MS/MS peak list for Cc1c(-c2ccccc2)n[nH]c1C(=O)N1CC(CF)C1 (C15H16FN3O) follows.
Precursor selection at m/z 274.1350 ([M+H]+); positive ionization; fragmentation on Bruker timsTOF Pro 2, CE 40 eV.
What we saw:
103.0549 14
104.0522 4 C4H7FNO+
128.0623 6
129.0700 5
130.0658 22
140.0500 4 C10H6N+
157.0773 2
185.0718 100 C11H9N2O+
